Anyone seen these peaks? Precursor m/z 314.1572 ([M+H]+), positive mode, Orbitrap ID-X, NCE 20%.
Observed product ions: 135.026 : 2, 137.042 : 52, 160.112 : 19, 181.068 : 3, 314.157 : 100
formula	C19H23NOS
fragments	181.068 C10H13OS+; 160.112 C11H14N+; 137.042 C8H9S+
smiles	c1ccc(SCCOCCN2CCc3ccccc3C2)cc1
name	2-(3,4-dihydro-2(1H)-isoquinolinyl)ethyl 2-(phenylsulfanyl)ethyl ether
